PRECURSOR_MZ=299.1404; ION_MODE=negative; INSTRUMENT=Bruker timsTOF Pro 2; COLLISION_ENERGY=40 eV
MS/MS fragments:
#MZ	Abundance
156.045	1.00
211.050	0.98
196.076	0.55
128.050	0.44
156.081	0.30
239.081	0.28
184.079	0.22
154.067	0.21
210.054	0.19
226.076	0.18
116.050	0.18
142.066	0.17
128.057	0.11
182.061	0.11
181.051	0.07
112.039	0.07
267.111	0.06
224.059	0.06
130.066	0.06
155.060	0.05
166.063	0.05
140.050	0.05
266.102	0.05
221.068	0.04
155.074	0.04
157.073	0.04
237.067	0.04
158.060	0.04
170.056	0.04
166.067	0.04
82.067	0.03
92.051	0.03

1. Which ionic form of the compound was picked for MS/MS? [M-H]-
2. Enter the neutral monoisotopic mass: 300.1474
3. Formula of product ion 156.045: C10H6NO-
4. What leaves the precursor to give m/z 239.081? C3H8O
5. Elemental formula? C17H20N2O3
6. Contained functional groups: ester; amide; methoxy; benzene ring; indole
7. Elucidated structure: COC(=O)C(C)N(C(=O)Cc1c[nH]c2ccccc12)C1CC1
8. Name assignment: methyl 2-[N-cyclopropyl-2-(1H-indol-3-yl)acetamido]propanoate
